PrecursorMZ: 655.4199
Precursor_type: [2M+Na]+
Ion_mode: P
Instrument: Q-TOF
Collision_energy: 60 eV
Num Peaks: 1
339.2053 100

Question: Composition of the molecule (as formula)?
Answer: C19H28N2O2
